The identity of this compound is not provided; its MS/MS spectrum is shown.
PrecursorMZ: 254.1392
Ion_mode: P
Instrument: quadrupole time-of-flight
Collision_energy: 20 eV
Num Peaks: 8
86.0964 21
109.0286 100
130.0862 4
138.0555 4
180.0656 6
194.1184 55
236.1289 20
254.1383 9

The [M+H]+ assignment implies a neutral mass of 254.1392 - 1.0073 = 253.1319 Da.
Candidates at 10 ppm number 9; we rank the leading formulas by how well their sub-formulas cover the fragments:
C13H19NO4 +2.0 ppm, 100%
C8H20ClN5O2 +5.4 ppm, 50%
C7H20N5O3P +6.1 ppm, 50%
C10H20FNO5 -2.5 ppm, 47%
Fragment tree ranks C13H19NO4 first (+2.0 ppm, RDBE 5).
Going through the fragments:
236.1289 C13H18NO3+, loss of water (H2O)
194.1184 C11H16NO2+, loss of acetic acid (C2H4O2)
180.0656 C9H10NO3+, loss of C4H10O
109.0286 C6H5O2+, loss of C7H15NO2
86.0964 C5H12N+, loss of C8H8O4
Record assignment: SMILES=Cc1ccoc1C(=O)N(CCC(=O)O)CC(C)C; formula=C13H19NO4
